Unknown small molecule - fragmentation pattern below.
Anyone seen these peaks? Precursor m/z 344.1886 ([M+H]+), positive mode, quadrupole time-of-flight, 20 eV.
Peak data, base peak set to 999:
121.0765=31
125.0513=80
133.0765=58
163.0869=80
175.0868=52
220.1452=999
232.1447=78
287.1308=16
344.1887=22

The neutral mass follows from [M+H]+ as 344.1886 - 1.0073 = 343.1813 Da.
Of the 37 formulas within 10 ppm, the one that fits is C18H22FN5O (+1.4 ppm, RDBE 10).
Annotated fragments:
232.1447 C13H18N3O+, loss of C5H5FN2
220.1452 C12H18N3O+, loss of C6H5FN2
175.0868 C10H11N2O+, loss of C8H12FN3
163.0869 C9H11N2O+, loss of C9H12FN3
133.0765 C8H9N2+, loss of C10H14FN3O
125.0513 C6H6FN2+, loss of C12H17N3O
121.0765 C7H9N2+, loss of C11H14FN3O
Spectrum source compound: C1CC(=O)N(C2CC2)C(c2cnn(C)c2)C1CNc1ccc(F)cn1, C18H22FN5O.
